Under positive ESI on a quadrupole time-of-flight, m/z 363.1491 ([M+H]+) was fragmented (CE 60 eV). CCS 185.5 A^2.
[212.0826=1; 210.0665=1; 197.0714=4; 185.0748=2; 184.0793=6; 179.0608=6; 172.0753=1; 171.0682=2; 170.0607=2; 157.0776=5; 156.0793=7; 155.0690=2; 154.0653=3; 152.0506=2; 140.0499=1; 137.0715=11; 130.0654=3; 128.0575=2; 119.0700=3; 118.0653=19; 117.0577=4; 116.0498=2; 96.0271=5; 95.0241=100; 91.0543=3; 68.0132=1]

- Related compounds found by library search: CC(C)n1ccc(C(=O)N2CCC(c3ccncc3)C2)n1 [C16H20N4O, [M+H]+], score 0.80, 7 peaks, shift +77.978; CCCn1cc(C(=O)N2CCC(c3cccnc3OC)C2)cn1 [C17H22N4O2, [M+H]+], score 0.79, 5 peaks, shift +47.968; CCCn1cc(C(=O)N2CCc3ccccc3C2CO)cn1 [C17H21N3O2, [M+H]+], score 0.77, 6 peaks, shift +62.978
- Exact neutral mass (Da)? 362.1413
- Candidate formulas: C17H22N4O3S (+1.6 ppm), C12H23ClN8OS (+3.9 ppm), C18H15FN8 (+4.0 ppm), C15H27ClF3O2P (+8.0 ppm); 93 CHNOPSFCl formulas within 10 ppm
- Assigned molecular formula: C17H22N4O3S
- What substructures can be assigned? amide, sulfonamide, benzene ring, pyrazole
- Can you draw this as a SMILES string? CCNS(=O)(=O)c1ccc2c(c1)N(C(=O)c1cnn(C(C)C)c1)CC2
